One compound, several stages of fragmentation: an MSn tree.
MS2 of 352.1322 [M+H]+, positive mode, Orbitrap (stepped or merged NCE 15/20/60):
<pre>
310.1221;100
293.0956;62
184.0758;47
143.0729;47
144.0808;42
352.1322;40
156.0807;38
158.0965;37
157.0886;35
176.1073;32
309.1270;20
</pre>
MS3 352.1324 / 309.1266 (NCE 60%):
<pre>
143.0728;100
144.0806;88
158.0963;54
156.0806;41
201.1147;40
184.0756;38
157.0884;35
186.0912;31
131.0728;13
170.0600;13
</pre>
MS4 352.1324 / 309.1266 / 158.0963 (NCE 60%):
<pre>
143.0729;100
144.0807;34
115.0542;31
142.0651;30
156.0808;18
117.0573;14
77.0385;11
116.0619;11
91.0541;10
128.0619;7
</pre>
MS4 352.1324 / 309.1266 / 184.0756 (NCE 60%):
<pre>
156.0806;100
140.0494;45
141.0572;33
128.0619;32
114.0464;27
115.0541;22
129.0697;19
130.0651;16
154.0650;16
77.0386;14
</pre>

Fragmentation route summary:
C16H22N3O4S+, minus CHNO gives C15H21N2O3S+, minus C4H9NO3S gives C11H12N+
C16H22N3O4S+, minus CHNO gives C15H21N2O3S+, minus C3H11NO2S gives C12H10NO+
- What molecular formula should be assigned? C16H21N3O4S
- What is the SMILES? CCNS(=O)(=O)c1cc(-c2c(CC)noc2NC(C)=O)ccc1C
- Molecule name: N-{3-ETHYL-4-[3-(ETHYLSULFAMOYL)-4-METHYLPHENYL]-1,2-OXAZOL-5-YL}ACETAMIDE
